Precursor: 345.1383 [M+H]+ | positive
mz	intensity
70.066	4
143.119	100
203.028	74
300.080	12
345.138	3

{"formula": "C17H20N4O2S", "precursor_ion": "C17H21N4O2S+", "smiles": "CN(C)C(=O)C1CCCN1C(=O)Nc1cc(-c2ccccc2)ns1", "instrument": "Bruker timsTOF Pro 2", "collision_energy": "20 eV", "ccs": "184.1"}
